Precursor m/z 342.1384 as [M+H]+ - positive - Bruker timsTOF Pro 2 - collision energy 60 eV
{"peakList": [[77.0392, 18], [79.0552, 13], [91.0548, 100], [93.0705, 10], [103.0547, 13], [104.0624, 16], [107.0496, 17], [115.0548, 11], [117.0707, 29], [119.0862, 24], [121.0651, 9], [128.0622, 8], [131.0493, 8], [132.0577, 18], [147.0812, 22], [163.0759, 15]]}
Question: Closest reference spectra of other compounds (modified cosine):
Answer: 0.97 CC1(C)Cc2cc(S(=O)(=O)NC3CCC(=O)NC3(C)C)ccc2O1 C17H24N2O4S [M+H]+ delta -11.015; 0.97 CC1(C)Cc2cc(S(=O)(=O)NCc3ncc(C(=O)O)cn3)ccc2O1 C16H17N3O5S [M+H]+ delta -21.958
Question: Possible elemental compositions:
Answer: C9H20F5N5OS (+0.7 ppm), C8H19F4N5O5 (-3.2 ppm), C16H23NO5S (+4.2 ppm), C14H25F2NO2S2 (+4.8 ppm), C10H21F5N3O2P (+5.8 ppm); 52 CHNOPSFCl formulas within 10 ppm
Question: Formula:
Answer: C16H23NO5S
Question: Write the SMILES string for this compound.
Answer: COCC1CN(S(=O)(=O)c2ccc3c(c2)CC(C)(C)O3)CCO1
